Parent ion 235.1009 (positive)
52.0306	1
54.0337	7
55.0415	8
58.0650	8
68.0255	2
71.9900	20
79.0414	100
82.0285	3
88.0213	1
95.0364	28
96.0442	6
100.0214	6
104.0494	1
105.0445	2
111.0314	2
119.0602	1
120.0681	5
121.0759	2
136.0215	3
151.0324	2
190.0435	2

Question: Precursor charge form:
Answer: [M+H]+
Question: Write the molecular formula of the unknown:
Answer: C11H14N4S
Question: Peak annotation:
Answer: 120.0681 C7H8N2+; 100.0214 C4H6NS+; 79.0414 C5H5N+; 71.9900 C2H2NS+; 58.0650 C3H8N+; 55.0415 C3H5N+; 54.0337 C3H4N+
Question: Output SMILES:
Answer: CC(=NNC(=S)N1CCC1)c1ccccn1
Question: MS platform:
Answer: Orbitrap ID-X
Question: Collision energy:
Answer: 60% (normalized)
